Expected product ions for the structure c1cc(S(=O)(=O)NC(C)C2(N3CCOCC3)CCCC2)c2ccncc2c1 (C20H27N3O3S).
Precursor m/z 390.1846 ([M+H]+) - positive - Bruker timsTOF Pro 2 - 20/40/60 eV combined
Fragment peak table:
<pre>
88.0761, 14%;
95.0861, 15%;
128.0502, 63%;
156.0563, 6%;
192.0123, 14%;
209.0390, 53%;
235.0546, 6%;
303.1173, 100%;
390.1850, 82%
</pre>
